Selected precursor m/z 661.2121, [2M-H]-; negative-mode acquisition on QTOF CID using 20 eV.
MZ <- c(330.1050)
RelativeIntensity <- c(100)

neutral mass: 331.1103
formula: C15H17N5O2S
